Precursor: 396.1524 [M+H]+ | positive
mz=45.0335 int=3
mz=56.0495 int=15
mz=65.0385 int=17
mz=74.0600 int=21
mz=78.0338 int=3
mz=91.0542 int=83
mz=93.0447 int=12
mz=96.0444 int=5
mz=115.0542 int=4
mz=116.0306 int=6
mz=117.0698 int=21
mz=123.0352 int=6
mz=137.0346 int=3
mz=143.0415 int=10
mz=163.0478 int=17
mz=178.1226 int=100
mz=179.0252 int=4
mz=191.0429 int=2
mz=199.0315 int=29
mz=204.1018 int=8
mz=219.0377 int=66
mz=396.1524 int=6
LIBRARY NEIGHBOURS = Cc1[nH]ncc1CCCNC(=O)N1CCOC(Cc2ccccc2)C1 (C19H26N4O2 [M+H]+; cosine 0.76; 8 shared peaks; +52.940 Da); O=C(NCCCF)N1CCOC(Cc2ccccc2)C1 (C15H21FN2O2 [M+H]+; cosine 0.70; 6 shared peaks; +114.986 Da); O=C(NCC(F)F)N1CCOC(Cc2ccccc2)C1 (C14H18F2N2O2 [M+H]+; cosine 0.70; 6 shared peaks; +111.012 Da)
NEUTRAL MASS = 395.1457
FORMULA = C19H20F3N3O3
PRECURSOR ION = C19H21F3N3O3+
FRAGMENTS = 219.0377 C8H6F3N2O2+; 199.0315 C8H5F2N2O2+; 178.1226 C11H16NO+; 91.0542 C7H7+; 74.0600 C3H8NO+
SMILES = O=C(Nc1cccn(CC(F)(F)F)c1=O)N1CCOC(Cc2ccccc2)C1
INSTRUMENT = Orbitrap ID-X, MSn scans merged into one pseudo-MS2
COLLISION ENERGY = merged NCE 15/20/40/60
